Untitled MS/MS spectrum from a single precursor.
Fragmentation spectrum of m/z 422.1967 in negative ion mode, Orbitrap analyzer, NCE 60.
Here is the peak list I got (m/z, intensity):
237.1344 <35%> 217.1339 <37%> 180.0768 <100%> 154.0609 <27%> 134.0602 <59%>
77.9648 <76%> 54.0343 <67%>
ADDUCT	[M+Cl]-
FRAGMENTS	217.1339 C13H17N2O-, 54.0343 C3H4N-
FORMULA	C20H29N5O3
RDBE	9
SMILES	COc1ccccc1N1CCN(CCCNc2cc(=O)n(C)c(=O)n2C)CC1
NAME	urapidil
